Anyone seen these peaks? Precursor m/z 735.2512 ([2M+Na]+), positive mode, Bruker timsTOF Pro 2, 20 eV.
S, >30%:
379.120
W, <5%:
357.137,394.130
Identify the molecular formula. C18H20N4O2S
DBE: 11
